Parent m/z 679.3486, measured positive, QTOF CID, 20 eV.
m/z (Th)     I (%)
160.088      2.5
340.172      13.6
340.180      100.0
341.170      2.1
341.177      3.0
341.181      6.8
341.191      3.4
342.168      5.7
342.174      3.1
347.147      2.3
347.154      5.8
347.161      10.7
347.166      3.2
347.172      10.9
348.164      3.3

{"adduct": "[2M+H]+", "formula": "C18H21N5O2", "groups": "amide; benzene ring; imidazole", "smiles": "CCCc1noc(CCCC(=O)Nc2cccc(-c3ncc[nH]3)c2)n1"}
